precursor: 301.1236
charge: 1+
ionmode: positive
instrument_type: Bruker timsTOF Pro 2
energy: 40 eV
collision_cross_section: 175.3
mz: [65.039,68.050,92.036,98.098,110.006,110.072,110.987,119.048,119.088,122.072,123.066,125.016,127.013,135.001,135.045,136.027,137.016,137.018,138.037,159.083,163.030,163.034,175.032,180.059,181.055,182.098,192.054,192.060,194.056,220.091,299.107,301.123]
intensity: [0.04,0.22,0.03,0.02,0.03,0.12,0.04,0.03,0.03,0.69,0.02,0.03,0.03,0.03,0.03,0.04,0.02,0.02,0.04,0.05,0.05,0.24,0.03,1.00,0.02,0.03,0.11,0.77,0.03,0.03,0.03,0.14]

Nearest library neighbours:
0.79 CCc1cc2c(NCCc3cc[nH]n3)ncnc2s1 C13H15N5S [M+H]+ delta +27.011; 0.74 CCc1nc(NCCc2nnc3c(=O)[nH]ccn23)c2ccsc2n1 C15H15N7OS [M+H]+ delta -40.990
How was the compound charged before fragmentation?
[M+H]+
Monoisotopic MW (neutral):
300.1157
Candidate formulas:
C14H16N6S (+2.0 ppm), C12H19F3O5 (-7.1 ppm), C14H13FN6O (+9.5 ppm); 40 CHNOPSFCl formulas within 10 ppm
Candidate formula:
C14H16N6S
Which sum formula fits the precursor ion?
C14H17N6S+
Top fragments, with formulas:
192.060 C9H10N3S+; 180.059 C8H10N3S+; 175.032 C9H7N2S+; 163.034 C8H7N2S+; 122.072 C6H8N3+; 110.072 C5H8N3+
Assigned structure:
n1c(C2CC2)n[nH]c1CNc1nc(CC)nc2sccc12
